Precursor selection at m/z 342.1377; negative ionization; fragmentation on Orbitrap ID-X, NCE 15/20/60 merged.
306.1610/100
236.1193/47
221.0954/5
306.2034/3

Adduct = [M+Cl]-
Candidate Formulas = C11H22F5N3O (0.0 ppm), C19H21N3O (-0.5 ppm), C11H25N5O3S (+1.6 ppm), C16H22FN3O2 (-4.3 ppm); 8 CHNOPSFCl formulas within 5 ppm
Formula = C19H21N3O
Precursor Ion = C19H21ClN3O-
Fragments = 306.1610 C19H20N3O-; 236.1193 C15H14N3-; 221.0954 C14H11N3-
Groups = amide; benzene ring; imidazole
Smiles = CCCC(=O)Nc1cc(-c2nc3ccc(C)cc3[nH]2)ccc1C
Name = N-[2-METHYL-5-(6-METHYL-1H-1,3-BENZODIAZOL-2-YL)PHENYL]BUTANAMIDE
